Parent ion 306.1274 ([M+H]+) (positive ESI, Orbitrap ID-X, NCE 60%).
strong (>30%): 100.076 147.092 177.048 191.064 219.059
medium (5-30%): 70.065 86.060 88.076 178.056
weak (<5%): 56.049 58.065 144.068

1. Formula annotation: C15H19N3O2S
2. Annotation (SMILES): Cc1ccc2[nH]c(SCC(=O)N3CCOCC3)nc2c1C
